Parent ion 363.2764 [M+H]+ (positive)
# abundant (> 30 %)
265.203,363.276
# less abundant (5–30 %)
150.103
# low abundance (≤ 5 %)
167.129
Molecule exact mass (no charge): 362.2682. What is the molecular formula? C20H34N4O2. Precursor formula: C20H35N4O2+. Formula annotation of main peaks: 265.203 C14H25N4O+; 167.129 C8H15N4+; 150.103 C8H12N3+. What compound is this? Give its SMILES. Cn1cc(C2CN(C(=O)CC(C)(C)C)CC2NC(=O)CC(C)(C)C)cn1. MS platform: Bruker timsTOF Pro 2. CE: 20 eV. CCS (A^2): 197.6.
